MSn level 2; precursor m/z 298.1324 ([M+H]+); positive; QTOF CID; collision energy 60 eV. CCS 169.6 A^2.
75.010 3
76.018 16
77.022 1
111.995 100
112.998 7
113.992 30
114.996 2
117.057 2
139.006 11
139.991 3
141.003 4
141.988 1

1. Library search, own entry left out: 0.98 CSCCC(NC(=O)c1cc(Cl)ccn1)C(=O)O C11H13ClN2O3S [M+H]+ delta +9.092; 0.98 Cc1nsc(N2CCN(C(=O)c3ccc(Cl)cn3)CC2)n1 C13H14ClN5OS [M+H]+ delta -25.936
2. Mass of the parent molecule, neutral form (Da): 297.1244
3. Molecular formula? C14H20ClN3O2
4. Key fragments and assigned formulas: 139.991 C6H3ClNO+; 139.006 C6H4ClN2+; 111.995 C5H3ClN+; 76.018 C5H2N+
5. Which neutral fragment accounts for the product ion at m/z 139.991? C8H18N2O
6. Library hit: 2-[(2R,6S)-4-(5-chloropyridine-2-carbonyl)-2,6-dimethylpiperazin-1-yl]ethan-1-ol
7. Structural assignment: CC1CN(C(=O)c2ccc(Cl)cn2)CC(C)N1CCO
